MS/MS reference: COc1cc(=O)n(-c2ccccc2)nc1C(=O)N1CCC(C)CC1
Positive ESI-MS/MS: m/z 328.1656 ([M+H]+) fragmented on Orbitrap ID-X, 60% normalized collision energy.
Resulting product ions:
53.039	13	C4H5+
55.054	56	C4H7+
77.039	68	C6H5+
83.086	14	C6H11+
84.081	5	C5H10N+
95.049	100	C6H7O+
105.045	65
126.092	5	C7H12NO+
